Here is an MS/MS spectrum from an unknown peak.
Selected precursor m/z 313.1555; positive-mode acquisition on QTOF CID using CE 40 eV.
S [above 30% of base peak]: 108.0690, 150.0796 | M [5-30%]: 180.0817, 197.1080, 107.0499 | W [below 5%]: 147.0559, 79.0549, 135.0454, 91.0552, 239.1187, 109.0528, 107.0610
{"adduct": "[M+H]+", "formula": "C18H20N2O3", "smiles": "CCOC(=O)C(Nc1ccc(NC(C)=O)cc1)c1ccccc1"}
